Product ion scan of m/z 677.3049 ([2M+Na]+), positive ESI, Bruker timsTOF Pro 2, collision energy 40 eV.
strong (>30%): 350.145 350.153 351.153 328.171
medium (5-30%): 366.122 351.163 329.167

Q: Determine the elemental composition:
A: C18H21N3O3
